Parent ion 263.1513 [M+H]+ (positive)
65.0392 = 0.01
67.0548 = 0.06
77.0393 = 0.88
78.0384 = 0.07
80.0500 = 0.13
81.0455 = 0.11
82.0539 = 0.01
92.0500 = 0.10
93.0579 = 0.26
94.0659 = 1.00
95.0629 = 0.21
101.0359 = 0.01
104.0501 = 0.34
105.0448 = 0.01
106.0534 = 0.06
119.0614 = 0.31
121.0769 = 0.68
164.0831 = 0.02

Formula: C13H18N4O2
Fragments: 121.0769 C7H9N2+; 119.0614 C7H7N2+; 104.0501 C7H6N+; 94.0659 C6H8N+; 93.0579 C6H7N+
Smiles: CCCN1CC(=O)N(C2CCc3[nH]cnc3C2)C1=O
Instrument: Bruker timsTOF Pro 2
Collision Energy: 60 eV
